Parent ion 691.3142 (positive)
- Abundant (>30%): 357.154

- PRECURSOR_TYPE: [2M+Na]+
- Which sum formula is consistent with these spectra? C16H22N4O4
- MS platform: Bruker timsTOF Pro 2
- Energy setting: 20 eV
- Collision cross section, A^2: 259.2
